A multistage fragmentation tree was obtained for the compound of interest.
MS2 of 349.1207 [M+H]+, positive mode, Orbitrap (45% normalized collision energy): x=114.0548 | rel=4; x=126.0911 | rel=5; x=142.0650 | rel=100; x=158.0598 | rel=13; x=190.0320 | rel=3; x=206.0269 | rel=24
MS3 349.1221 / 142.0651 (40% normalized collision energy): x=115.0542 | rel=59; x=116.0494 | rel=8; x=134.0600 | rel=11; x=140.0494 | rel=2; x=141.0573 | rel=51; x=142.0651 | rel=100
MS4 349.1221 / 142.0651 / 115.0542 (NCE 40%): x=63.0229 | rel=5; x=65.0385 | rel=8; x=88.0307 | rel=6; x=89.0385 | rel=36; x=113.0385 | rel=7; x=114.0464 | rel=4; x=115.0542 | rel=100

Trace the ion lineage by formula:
C17H21N2O4S+, minus C7H13NO4S gives C10H8N+, minus CHN gives C9H7+
{"formula": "C17H20N2O4S", "smiles": "CCC1C(C(=O)O)CCN1S(=O)(=O)c1c(C)ccc2cccnc12", "name": "2-ethyl-1-[(7-methylquinolin-8-yl)sulfonyl]pyrrolidine-3-carboxylic acid"}
